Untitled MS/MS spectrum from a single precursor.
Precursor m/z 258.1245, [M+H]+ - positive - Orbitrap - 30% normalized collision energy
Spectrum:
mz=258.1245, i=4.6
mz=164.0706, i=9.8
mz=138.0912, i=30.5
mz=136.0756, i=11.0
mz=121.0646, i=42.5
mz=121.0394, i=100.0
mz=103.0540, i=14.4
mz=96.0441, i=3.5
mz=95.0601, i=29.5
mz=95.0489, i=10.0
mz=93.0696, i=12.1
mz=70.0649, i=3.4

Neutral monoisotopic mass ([M+H]+): 258.1245 - 1.0073 = 257.1172 Da
Candidate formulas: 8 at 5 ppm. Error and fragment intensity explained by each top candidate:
C11H16FN3O3 -1.3 ppm, 100%
C6H17ClFN7O +2.0 ppm, 46%
C14H15N3O2 +3.1 ppm, 100%
C12H20NO3P -3.3 ppm, 51%
Candidate C14H15N3O2 preferred (+3.1 ppm, RDBE 9); candidates such as C11H16FN3O3 achieve the same coverage only with more heteroatom kinds.
How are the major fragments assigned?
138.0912 C8H12NO+, loss of C6H4N2O
136.0756 C8H10NO+, loss of C6H6N2O
121.0646 C8H9O+, loss of C6H7N3O
121.0394 C6H5N2O+, loss of C8H11NO
103.0540 C8H7+, loss of C6H9N3O2
95.0601 C5H7N2+, loss of C9H9NO2
93.0696 C7H9+, loss of C7H7N3O2
The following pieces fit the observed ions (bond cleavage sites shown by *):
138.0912 *N1CCCC1c1ccco1
136.0756 *N1CCCC1c1ccco1
121.0646 *CCCC(*)c1ccco1
121.0394 *C(=O)Nc1ccncc1
Answer: C14H15N3O2, O=C(Nc1ccncc1)N1CCCC1c1ccco1
